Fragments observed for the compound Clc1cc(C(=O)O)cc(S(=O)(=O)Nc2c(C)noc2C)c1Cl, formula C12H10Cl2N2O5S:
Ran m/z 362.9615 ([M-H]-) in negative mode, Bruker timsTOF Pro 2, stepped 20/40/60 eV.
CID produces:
108.9857 20
143.9542 17
144.9615 31
175.0184 24
188.9510 19
207.9159 14
208.9233 100
252.9132 15
CCS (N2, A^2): 169.4
